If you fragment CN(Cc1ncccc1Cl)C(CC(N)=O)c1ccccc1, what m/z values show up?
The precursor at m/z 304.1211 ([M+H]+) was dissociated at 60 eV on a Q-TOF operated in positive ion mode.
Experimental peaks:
major:
77.0395 [C6H5+],79.0549 [C6H7+],90.0345 [C6H4N+],103.0549 [C8H7+],105.0705 [C8H9+],106.0660 [C7H8N+],114.0110 [C5H5ClN+],126.0110 [C6H5ClN+]
CCS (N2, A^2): 167.5
